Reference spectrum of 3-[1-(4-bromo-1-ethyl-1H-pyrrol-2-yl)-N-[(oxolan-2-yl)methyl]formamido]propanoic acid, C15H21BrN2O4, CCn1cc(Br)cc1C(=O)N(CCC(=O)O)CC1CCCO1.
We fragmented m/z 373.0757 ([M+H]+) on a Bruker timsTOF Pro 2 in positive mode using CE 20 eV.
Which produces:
strong (>30%): 199.971 [C7H7BrNO+] 373.076 [C15H22BrN2O4+]
medium (5-30%): 114.092 [C6H12NO+] 200.093 [C9H14NO4+]
weak (<5%): 156.102 [C8H14NO2+] 182.081 [C9H12NO3+]
CCS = 177.3
